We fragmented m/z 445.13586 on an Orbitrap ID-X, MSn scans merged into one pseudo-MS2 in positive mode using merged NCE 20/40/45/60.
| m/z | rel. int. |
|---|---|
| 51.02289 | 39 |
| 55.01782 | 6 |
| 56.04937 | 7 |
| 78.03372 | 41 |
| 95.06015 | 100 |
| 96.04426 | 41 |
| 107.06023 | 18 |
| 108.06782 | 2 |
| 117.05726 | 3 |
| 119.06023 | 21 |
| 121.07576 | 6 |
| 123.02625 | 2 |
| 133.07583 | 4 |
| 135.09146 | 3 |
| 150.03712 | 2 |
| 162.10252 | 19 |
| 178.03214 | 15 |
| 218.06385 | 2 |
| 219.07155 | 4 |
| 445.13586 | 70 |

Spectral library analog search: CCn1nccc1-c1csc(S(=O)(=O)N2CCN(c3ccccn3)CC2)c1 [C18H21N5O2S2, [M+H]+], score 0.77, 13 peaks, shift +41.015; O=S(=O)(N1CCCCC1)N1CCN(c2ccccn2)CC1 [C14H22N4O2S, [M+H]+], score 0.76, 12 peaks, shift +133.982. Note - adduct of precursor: [M+H]+. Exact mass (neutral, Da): 444.1290. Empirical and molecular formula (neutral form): C21H24N4O3S2. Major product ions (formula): 178.03214 C9H8NOS+; 162.10252 C9H12N3+; 119.06023 C7H7N2+; 107.06023 C6H7N2+; 96.04426 C5H6NO+; 95.06015 C5H7N2+; 78.03372 C5H4N+; 51.02289 C4H3+. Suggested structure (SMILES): O=S(=O)(c1ccc(-c2cnc(C3CCCC3)o2)s1)N1CCN(c2ccccn2)CC1. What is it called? 1-{[5-(2-CYCLOPENTYL-1,3-OXAZOL-5-YL)THIOPHEN-2-YL]SULFONYL}-4-(PYRIDIN-2-YL)PIPERAZINE.
